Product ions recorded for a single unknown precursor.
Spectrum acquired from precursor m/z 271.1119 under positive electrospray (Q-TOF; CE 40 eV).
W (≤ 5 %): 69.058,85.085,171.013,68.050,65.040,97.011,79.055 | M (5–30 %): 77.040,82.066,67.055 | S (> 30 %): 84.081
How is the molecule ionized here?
[M+H]+
How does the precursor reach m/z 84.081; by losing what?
C7H9NO3S
Which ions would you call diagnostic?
77.040 = phenyl
Best-fit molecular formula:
C12H18N2O3S
What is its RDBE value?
5
Functional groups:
methoxy, primary amine, sulfonamide, benzene ring
SMILES:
COc1ccccc1S(=O)(=O)NC(CN)C1CC1
